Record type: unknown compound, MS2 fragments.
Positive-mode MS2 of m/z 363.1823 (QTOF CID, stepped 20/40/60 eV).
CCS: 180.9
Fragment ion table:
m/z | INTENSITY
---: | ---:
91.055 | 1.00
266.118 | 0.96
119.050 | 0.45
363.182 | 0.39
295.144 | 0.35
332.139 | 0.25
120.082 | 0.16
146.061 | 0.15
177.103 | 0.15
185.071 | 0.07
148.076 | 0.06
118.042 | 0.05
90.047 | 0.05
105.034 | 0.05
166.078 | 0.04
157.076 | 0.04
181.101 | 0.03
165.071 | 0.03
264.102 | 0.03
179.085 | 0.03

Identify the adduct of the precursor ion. [M+H]+. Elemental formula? C21H22N4O2. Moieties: amide; benzene ring; pyrazole. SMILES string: CNC(=O)c1ccc(CN(C)C(=O)c2ccc(Cn3cccn3)cc2)cc1.
